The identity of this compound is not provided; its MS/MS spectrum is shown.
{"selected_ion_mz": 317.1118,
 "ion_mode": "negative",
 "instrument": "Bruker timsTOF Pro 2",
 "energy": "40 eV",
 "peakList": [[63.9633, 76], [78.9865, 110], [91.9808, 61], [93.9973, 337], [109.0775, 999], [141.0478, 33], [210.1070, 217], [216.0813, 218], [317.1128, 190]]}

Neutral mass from [M-H]-: 317.1118 + 1.0073 = 318.1191 Da.
Within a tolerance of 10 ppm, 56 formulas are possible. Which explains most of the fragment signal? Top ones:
C12H22N4O2S2 +2.1 ppm, 100%
C10H24FN2O4PS +3.9 ppm, 100%
C9H20F2N4O4S +5.5 ppm, 100%
C14H23ClN2O2S +6.9 ppm, 100%
C13H23N2O3PS +7.5 ppm, 100%
Candidate C12H22N4O2S2 preferred (+2.1 ppm, RDBE 4); candidates such as C9H20F2N4O4S achieve the same coverage only with more heteroatom kinds.
Main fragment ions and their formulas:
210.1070 C10H16N3S-, loss of C2H5NO2S
109.0775 C6H9N2-, loss of C6H12N2O2S2
93.9973 CH4NO2S-, loss of C11H17N3S
78.9865 CH3O2S-, loss of C11H18N4S
63.9633 O2S-, loss of C12H21N4S
Verdict: CC(C)c1nsc(N2CCCC(CNS(C)(=O)=O)C2)n1 (formula C12H22N4O2S2).
